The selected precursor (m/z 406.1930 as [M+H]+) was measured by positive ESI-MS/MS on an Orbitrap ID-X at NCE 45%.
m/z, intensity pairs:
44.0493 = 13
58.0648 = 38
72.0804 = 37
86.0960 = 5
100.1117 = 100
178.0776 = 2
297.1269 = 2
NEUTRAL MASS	405.1859
PRECURSOR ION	C26H29ClNO+
FRAGMENTS	100.1117 C6H14N+, 72.0804 C4H10N+, 58.0648 C3H8N+
FORMULA	C26H28ClNO
RDBE	13
CLASS	Stilbenes
GROUPS	tertiary amine, benzene ring
SMILES	CCN(CC)CCOc1ccc(C(=C(Cl)c2ccccc2)c2ccccc2)cc1
NAME	Enclomiphene
